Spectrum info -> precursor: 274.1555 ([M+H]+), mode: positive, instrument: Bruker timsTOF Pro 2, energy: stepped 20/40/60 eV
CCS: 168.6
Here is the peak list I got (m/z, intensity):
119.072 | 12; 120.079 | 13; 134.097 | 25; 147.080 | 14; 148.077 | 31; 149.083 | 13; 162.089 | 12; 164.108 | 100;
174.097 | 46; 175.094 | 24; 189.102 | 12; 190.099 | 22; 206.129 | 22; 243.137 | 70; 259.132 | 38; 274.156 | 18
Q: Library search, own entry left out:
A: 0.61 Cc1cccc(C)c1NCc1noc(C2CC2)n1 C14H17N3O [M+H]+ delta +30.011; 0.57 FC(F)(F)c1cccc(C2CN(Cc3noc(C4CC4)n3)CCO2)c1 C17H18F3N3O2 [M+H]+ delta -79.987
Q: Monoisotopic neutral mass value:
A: 273.1477
Q: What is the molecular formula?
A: C15H19N3O2
Q: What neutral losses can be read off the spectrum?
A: CH3 (a methyl radical) to 259.132
Q: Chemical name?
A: N-[(5-cyclopropyl-1,2,4-oxadiazol-3-yl)methyl]-3-methoxy-2,4-dimethylaniline
Q: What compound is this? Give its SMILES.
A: c1(NCc2noc(C3CC3)n2)ccc(C)c(OC)c1C
